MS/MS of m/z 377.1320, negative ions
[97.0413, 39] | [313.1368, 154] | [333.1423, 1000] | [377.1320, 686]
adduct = [M-H]-
formula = C19H20F2N2O4
precursor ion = C19H19F2N2O4-
fragments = 333.1423 C18H19F2N2O2-, 97.0413 C4H5N2O-
groups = carboxylic acid; alcohol; tertiary amine; benzene ring; piperidine; pyrrolidine; aryl fluoride
smiles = O=C(O)c1coc(CN2C3CCC2CC(O)(Cc2ccc(F)cc2F)C3)n1
instrument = Bruker timsTOF Pro 2
collision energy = 20 eV
ccs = 185.0
